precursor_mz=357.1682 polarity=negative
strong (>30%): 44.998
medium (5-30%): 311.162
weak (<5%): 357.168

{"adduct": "[M+HCOO]-", "neutral_mass": "312.1699", "formula": "C16H20N6O", "fragments": "311.162 C16H19N6O-", "smiles": "NC(=O)c1cnccc1N1CCC(c2nnc3n2CCC3)CC1", "instrument": "Orbitrap ID-X", "collision_energy": "15% (normalized)"}
